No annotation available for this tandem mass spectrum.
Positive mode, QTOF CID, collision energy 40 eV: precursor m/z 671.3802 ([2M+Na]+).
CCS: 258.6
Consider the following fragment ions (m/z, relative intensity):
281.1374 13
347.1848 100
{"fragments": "347.1848 C19H24N4NaO+, 281.1374 C14H18N4NaO+", "formula": "C19H24N4O", "groups": "amide, pyrazole, pyrimidine", "smiles": "Cc1ccn2ncc(C(=O)N(CC3CC4C=CC3C4)C(C)C)c2n1"}
